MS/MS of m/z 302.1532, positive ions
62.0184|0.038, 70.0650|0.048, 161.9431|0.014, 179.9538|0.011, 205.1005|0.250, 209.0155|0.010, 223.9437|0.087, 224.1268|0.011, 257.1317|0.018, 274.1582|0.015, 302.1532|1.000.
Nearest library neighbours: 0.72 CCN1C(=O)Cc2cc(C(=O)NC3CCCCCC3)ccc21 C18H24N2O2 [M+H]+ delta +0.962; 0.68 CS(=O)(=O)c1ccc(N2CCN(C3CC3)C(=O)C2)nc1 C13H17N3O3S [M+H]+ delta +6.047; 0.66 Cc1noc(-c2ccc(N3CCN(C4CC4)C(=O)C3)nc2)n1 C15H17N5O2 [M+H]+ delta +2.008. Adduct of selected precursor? [M+H]+. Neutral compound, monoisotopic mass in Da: 301.1460. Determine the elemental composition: C13H23N3O3S. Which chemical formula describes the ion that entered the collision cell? C13H24N3O3S+. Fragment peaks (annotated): 205.1005 C8H17N2O2S+, 70.0650 C4H8N+, 62.0184 C2H6S+. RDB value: 4. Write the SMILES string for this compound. O=C1NCCCC1N1CCCN(S(=O)(=O)C2CC2)CC1. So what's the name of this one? 3-[4-(cyclopropanesulfonyl)-1,4-diazepan-1-yl]piperidin-2-one. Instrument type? Orbitrap ID-X. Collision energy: NCE 20.
